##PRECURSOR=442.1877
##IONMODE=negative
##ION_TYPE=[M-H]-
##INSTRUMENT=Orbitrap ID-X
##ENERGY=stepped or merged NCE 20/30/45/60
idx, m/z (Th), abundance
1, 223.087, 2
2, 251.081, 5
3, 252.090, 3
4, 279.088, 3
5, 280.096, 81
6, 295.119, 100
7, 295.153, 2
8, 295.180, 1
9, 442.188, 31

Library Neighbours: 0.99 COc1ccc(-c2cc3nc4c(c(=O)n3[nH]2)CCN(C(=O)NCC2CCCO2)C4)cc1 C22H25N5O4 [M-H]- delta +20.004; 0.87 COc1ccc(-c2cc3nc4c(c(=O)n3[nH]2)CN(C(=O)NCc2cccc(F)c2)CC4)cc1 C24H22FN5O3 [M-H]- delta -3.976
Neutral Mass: 443.1957
Candidate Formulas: C25H25N5O3 (-1.7 ppm), C16H27FN9O3P (-2.0 ppm), C20H28F3N5OS (-3.8 ppm), C23H32F3NS2 (+4.9 ppm); 70 CHNOPSFCl formulas within 5 ppm
Formula: C25H25N5O3
Smiles: COc1ccc(-c2cc3nc4c(c(=O)n3[nH]2)CCN(C(=O)Nc2ccc(C)cc2C)C4)cc1
